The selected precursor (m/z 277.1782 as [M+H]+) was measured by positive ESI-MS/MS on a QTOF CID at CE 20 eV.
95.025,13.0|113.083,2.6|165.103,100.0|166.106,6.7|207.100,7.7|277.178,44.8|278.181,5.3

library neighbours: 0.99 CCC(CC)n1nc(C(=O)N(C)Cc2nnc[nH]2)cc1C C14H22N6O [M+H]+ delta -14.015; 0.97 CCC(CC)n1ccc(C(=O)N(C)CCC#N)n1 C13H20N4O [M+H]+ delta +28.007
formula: C13H20N6O
rdbe: 7
groups: amide, pyrazole
smiles: CCC(CC)n1ccc(C(=O)N(C)Cc2nnc[nH]2)n1
name: N-methyl-1-(pentan-3-yl)-N-[(4H-1,2,4-triazol-3-yl)methyl]-1H-pyrazole-3-carboxamide
